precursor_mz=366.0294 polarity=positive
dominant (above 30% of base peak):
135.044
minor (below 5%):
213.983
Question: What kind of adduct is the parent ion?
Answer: [M+H]+
Question: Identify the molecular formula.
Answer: C17H13Cl2NO4
Question: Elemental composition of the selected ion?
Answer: C17H14Cl2NO4+
Question: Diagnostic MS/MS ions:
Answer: 135.044 = methylenedioxybenzyl or methoxybenzoyl
Question: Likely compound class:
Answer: Carbonyl compounds
Question: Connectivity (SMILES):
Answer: COc1ccc(C(=O)CC2(O)C(=O)Nc3c(Cl)ccc(Cl)c32)cc1
Question: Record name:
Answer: YK-4-279
Question: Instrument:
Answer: Orbitrap ID-X
Question: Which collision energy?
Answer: 20% (normalized)
